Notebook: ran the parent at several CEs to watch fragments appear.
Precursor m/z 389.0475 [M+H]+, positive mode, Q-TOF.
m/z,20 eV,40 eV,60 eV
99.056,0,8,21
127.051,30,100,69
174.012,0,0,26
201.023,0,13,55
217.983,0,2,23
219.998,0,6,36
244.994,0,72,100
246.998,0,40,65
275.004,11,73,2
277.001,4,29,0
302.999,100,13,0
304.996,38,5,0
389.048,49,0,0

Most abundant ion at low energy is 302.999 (C14H8ClN2O2S+); at high energy it is 244.994 (C12H6ClN2S+).
1. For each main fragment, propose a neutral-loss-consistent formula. 302.999 C14H8ClN2O2S+; 275.004 C13H8ClN2OS+; 244.994 C12H6ClN2S+; 201.023 C9H5N4S+; 174.012 C8H4N3S+; 127.051 C5H7N2O2+; 99.056 C4H7N2O+
2. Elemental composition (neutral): C17H13ClN4O3S
3. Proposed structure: O=C(COc1ncnc2scc(-c3ccc(Cl)cc3)c12)N1CCNC1=O
